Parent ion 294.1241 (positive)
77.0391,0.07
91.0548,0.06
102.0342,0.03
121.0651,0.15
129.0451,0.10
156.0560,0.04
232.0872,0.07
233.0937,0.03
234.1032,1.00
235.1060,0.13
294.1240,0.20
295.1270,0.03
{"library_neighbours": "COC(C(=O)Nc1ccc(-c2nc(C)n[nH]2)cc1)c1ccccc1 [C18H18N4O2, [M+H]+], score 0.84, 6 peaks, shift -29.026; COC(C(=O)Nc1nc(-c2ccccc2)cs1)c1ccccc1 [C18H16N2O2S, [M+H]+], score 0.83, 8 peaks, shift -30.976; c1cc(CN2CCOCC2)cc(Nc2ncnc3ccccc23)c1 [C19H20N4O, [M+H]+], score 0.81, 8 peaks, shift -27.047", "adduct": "[M+H]+", "formula": "C17H15N3O2", "name": "2-methoxy-2-phenyl-N-(quinoxalin-6-yl)acetamide", "smiles": "c1ccc(C(OC)C(=O)Nc2ccc3nccnc3c2)cc1", "instrument": "Bruker timsTOF Pro 2", "collision_energy": "20/40/60 eV combined", "ccs": "175.2"}
